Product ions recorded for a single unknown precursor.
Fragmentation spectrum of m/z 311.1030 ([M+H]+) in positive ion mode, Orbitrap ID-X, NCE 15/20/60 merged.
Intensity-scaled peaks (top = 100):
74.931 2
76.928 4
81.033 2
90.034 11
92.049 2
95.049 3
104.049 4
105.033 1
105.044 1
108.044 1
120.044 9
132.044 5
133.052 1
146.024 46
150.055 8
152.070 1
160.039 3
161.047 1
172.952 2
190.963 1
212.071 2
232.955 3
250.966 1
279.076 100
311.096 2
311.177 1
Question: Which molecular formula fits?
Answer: C17H14N2O4
Question: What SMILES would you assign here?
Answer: COC(=O)c1ccccc1NC(=O)Cc1noc2ccccc12
